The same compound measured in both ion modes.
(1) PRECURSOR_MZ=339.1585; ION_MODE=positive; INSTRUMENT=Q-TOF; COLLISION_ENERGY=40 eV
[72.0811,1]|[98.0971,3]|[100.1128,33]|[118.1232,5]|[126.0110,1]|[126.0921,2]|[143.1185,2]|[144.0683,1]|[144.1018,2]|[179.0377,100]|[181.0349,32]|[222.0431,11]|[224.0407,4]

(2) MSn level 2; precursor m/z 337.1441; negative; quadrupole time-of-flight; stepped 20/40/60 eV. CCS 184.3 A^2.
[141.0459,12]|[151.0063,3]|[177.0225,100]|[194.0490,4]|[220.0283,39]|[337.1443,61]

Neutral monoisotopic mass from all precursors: 338.1512 from 339.1585 as [M+H]+, 338.1514 from 337.1441 as [M-H]-.
Q: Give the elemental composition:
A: C16H23ClN4O2
Q: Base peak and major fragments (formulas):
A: from the [M-H]- precursor, 220.0283 C10H7ClN3O-, 194.0490 C9H9ClN3-, 177.0225 C9H6ClN2-, 151.0063 C7H4ClN2-, 141.0459 C9H5N2-
Q: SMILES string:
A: CCN(CC(C)(C)O)C(=O)NC(C)c1nc2cc(Cl)ccc2[nH]1
